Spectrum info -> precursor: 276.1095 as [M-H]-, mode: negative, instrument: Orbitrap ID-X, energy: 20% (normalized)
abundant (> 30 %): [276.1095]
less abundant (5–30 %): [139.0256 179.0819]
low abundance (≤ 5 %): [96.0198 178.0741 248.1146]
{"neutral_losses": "CO (carbon monoxide) to 248.1146", "formula": "C12H15N5O3", "smiles": "C1(c2nc(C(=O)NCc3nc(=O)[nH][nH]3)co2)CCCC1"}
